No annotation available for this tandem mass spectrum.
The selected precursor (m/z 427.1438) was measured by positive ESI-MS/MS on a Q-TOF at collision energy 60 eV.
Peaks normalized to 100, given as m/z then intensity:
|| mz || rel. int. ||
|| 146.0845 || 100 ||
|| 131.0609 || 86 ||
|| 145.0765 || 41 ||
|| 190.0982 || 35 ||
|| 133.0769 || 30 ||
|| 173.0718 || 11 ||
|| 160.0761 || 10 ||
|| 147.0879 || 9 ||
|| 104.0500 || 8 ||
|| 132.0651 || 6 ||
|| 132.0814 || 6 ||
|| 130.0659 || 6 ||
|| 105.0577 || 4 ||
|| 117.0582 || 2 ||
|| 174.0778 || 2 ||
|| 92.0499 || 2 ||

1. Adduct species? [M+H]+
2. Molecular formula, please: C21H22N4O4S
3. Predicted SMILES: CS(=O)(=O)Cc1nc2ccccc2n1CC(=O)NC1CC(=O)N(c2ccccc2)C1
